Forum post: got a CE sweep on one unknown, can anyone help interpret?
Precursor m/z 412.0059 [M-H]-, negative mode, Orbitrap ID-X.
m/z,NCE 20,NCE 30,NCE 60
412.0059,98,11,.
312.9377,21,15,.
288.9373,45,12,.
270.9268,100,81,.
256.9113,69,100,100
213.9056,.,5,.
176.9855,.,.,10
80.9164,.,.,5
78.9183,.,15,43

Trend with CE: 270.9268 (C9H5BrClN2O-) dominant early, 256.9113 (C8H3BrClN2O-) dominant late.
Key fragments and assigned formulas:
312.9377 C11H7BrClN2O2-, 270.9268 C9H5BrClN2O-, 256.9113 C8H3BrClN2O-, 78.9183 Br-
Which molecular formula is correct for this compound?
C16H17BrClN3O3
Natural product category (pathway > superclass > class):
Alkaloids / Anthranilic acid alkaloids / Quinazoline alkaloids
Top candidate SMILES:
O=C(CC1NCCCC1O)Cn1cnc2cc(Br)c(Cl)cc2c1=O
Which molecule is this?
Halofuginone
Which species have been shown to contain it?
Hydrangea febrifuga
